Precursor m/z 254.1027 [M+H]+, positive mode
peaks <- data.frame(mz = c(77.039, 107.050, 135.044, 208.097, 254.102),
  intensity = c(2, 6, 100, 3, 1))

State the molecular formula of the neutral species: C12H15NO5. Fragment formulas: 135.044 C8H7O2+, 107.050 C7H7O+. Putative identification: 2-hydroxy-3-[(3-methoxyphenyl)formamido]-2-methylpropanoic acid. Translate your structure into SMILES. C(=O)(NCC(C)(O)C(=O)O)c1cccc(OC)c1. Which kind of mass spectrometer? Bruker timsTOF Pro 2. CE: 20 eV. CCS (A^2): 157.0.
